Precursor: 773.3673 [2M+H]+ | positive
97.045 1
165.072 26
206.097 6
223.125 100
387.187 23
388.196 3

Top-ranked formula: C22H24F2N2O2
Which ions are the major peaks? 387.187 C22H25F2N2O2+; 206.097 C12H13FNO+
Identify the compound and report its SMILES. O=C(c1ccccc1F)N1CCC(NC2CCCOc3cc(F)ccc32)CC1
Instrument: Bruker timsTOF Pro 2
Energy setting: 40 eV
CCS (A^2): 279.2
